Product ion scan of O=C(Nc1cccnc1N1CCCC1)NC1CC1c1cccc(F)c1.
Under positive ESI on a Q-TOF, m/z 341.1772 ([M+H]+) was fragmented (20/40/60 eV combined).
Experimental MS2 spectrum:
(164.1185 1.000)
(190.0978 0.724)
(341.1777 0.548)
(148.0509 0.462)
(122.0717 0.218)
(162.1028 0.202)
(120.0560 0.176)
(136.0508 0.144)
(188.0822 0.077)
(93.0452 0.073)
(115.0547 0.051)
(135.0607 0.042)
(109.0452 0.029)
(119.0245 0.028)
(133.0450 0.026)
(110.0717 0.025)
CCS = 182.0
